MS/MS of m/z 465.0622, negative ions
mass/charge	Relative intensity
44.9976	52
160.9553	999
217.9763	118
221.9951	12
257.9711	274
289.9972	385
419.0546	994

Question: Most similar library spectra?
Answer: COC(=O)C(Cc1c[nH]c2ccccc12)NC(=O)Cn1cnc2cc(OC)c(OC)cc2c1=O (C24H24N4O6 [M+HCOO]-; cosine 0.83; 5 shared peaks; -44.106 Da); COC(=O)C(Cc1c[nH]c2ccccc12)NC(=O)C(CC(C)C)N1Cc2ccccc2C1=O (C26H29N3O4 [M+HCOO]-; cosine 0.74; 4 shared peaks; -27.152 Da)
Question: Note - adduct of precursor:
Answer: [M+HCOO]-
Question: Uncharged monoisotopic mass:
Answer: 420.0644
Question: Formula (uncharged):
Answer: C20H18Cl2N2O4
Question: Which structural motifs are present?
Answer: ester; amide; methoxy; benzene ring; indole; aryl chloride
Question: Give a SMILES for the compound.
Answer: C(=O)(OC)C(Cc1c[nH]c2ccccc12)NC(=O)COc1ccc(Cl)cc1Cl
Question: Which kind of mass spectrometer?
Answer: Orbitrap ID-X
Question: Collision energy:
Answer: 15% (normalized)
